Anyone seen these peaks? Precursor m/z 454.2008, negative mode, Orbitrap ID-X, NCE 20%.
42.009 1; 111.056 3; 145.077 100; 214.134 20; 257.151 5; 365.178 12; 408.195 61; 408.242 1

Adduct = [M+HCOO]-
Neutral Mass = 409.2026
Formula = C21H24FN7O
Smiles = CCc1cccc(-n2nnnc2N2CCN(C(=O)Nc3ccc(C)c(F)c3)CC2)c1
Name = 4-[1-(3-ETHYLPHENYL)-1H-1,2,3,4-TETRAZOL-5-YL]-N-(3-FLUORO-4-METHYLPHENYL)PIPERAZINE-1-CARBOXAMIDE
